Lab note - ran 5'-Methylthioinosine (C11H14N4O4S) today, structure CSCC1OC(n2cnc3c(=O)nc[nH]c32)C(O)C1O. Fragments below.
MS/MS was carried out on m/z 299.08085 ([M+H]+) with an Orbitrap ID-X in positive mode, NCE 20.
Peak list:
strong (>30%): 163.04252 [C6H11O3S+] 145.03186 [C6H9O2S+] 61.01047 [C2H5S+]
medium (5-30%): 97.02826 [C5H5O2+] 75.02608 [C3H7S+] 137.04586 [C5H5N4O+] 103.02106 [C4H7OS+]
